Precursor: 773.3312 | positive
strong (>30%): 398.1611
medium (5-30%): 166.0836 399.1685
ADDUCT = [2M+Na]+
NEUTRAL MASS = 375.1707
FORMULA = C18H22FN5O3
INSTRUMENT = Bruker timsTOF Pro 2
COLLISION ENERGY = stepped 20/40/60 eV
CCS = 257.9
